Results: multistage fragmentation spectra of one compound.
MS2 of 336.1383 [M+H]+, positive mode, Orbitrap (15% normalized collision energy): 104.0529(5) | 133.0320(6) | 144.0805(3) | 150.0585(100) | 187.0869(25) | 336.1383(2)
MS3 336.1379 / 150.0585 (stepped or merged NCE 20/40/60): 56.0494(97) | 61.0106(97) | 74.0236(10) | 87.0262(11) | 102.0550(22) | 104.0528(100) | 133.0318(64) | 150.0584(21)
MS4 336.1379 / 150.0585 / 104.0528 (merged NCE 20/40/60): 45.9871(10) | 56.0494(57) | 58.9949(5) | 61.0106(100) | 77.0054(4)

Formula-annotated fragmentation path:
C16H22N3O3S+, minus C11H10N2O gives C5H12NO2S+, minus CH2O2 gives C4H10NS+
{"formula": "C16H21N3O3S", "smiles": "CSCCC(NC(=O)NCCc1c[nH]c2ccccc12)C(=O)O"}
